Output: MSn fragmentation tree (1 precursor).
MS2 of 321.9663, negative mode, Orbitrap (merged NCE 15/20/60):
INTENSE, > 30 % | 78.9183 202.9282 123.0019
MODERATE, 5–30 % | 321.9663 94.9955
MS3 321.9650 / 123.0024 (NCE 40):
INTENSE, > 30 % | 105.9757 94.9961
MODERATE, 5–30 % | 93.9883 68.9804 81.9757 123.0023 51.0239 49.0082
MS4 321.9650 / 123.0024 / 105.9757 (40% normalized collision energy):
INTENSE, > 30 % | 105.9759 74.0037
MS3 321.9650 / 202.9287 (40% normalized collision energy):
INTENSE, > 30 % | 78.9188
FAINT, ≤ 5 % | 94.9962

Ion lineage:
C12H9BrN3OS-, minus C7H6BrNO gives C5H3N2S-, minus H3N gives C5NS-
C12H9BrN3OS-, minus C7H5NO gives C5H4BrN2S-
Adduct	[M-H]-
Formula	C12H10BrN3OS
Smiles	O=C(NN=Cc1ccc(Br)s1)Nc1ccccc1
Name	5-bromo-2-thiophenecarbaldehyde N-phenylsemicarbazone
